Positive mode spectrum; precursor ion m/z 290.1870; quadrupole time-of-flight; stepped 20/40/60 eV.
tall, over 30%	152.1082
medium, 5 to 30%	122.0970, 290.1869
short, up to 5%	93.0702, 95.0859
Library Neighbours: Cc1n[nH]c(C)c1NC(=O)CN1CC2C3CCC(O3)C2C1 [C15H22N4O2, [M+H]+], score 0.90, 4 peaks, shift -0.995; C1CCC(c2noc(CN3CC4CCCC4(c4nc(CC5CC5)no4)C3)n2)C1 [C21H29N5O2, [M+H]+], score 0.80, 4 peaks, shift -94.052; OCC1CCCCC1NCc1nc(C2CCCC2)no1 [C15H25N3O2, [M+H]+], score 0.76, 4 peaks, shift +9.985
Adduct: [M+H]+
Formula: C16H23N3O2
Precursor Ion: C16H24N3O2+
Smiles: C(c1nc(C2CCCC2)no1)N1CC2C3CCC(O3)C2C1
